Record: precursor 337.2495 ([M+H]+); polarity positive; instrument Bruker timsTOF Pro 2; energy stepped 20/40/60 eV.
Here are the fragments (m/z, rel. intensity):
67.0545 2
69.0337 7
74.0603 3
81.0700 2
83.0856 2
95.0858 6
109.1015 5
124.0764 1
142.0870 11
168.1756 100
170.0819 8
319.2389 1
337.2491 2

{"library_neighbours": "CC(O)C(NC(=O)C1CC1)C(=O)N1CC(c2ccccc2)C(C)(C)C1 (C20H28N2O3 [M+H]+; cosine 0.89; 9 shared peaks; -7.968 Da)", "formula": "C19H32N2O3", "name": "N-(1-{2-azaspiro[5.6]dodecan-2-yl}-3-hydroxy-1-oxobutan-2-yl)cyclopropanecarboxamide", "smiles": "CC(O)C(NC(=O)C1CC1)C(=O)N1CCCC2(CCCCCC2)C1"}
